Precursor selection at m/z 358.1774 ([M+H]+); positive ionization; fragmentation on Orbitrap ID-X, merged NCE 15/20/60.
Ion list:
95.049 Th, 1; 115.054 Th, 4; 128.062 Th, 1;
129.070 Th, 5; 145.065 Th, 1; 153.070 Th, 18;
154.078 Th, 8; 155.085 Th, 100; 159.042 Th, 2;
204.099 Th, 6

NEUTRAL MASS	357.1704
PRECURSOR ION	C22H23F3N+
FORMULA	C22H22F3N
CLASS	Naphthalenes
SMILES	CC(NCCCc1cccc(C(F)(F)F)c1)c1cccc2ccccc12
NAME	Cinacalcet
